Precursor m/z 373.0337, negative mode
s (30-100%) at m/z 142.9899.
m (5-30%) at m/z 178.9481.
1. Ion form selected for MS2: [M+Cl]-
2. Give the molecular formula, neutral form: C13H14ClF3N2O3
3. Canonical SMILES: CCC(C)NC(=O)NC1(C(F)(F)F)Oc2ccc(Cl)cc2O1
4. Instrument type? Orbitrap ID-X
5. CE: NCE 60
